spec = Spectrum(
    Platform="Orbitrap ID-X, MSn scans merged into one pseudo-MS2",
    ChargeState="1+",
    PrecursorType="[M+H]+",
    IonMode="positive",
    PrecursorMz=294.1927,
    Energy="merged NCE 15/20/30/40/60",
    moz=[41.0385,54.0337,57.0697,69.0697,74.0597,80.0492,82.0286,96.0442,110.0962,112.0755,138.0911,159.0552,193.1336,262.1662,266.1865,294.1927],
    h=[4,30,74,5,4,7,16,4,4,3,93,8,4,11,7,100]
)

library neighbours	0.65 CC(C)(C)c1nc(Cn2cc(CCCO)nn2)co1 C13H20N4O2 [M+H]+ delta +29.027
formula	C14H23N5O2
precursor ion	C14H24N5O2+
fragments	262.1662 C13H20N5O+, 138.0911 C8H12NO+, 110.0962 C7H12N+, 82.0286 C4H4NO+, 80.0492 C5H6N+, 74.0597 C3H8NO+, 57.0697 C4H9+, 54.0337 C3H4N+
neutral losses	CH4O (methanol) to 262.1662
groups	methoxy; primary amine
smiles	COCC(N)Cc1cn(Cc2coc(C(C)(C)C)n2)nn1
